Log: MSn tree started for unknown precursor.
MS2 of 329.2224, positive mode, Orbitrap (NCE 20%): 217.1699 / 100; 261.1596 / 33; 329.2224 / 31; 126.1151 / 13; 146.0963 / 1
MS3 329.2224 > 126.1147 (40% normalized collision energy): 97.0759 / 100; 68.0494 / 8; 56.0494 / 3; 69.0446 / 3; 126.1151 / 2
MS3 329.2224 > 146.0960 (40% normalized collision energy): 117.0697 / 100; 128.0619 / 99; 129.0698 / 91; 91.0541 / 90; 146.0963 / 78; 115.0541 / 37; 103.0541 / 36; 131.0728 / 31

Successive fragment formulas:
C20H29N2O2+ -(C13H15O2)-> C7H14N2+
C20H29N2O2+ -(C10H17NO2)-> C10H12N+
ADDUCT: [M+H]+
FORMULA: C20H28N2O2
NAME: cyclopentyl 2-benzyl-4-cyclopropylpiperazine-1-carboxylate
SMILES: O=C(OC1CCCC1)N1CCN(C2CC2)CC1Cc1ccccc1
